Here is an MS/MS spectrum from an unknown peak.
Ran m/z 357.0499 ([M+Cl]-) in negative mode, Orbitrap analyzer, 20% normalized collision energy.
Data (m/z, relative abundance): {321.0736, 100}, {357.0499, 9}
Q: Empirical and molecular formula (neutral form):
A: C15H18N2O2S2
Q: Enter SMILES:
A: O=C(NCC1(O)CSCCSC1)c1cc2ccccc2[nH]1
